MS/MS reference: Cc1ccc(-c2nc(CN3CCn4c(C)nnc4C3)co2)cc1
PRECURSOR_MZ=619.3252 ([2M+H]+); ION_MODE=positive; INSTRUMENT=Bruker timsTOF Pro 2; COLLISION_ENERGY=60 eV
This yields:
117.0702 52
119.0491 3
123.0677 2 C5H7N4+
137.0826 50 C6H9N4+
138.0903 100
144.0812 27 C10H10N+
172.0762 61 C11H10NO+
174.0918 33 C11H12NO+
310.1664 52 C17H20N5O+
